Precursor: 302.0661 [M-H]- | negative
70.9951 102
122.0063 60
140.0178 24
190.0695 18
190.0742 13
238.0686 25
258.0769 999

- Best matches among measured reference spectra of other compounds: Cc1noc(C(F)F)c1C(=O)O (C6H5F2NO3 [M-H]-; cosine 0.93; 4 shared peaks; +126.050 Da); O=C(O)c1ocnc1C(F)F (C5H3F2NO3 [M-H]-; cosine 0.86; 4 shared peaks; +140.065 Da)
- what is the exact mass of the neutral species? 303.0741
- Candidate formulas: C13H15F2NO3S (-2.3 ppm), C11H15ClFN5S (+4.3 ppm), C9H19Cl2N3O4 (-6.2 ppm), C7H13F3N5O3P (+8.5 ppm), C13H16Cl2FN3 (+9.4 ppm); 49 CHNOPSFCl formulas within 10 ppm
- Neutral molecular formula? C13H15F2NO3S
- Translate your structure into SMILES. C=CCC(C)(NC(=O)c1cc(C)c(C(=O)O)s1)C(F)F
- Instrument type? Bruker timsTOF Pro 2
- Energy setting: stepped 20/40/60 eV
- CCS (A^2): 252.8
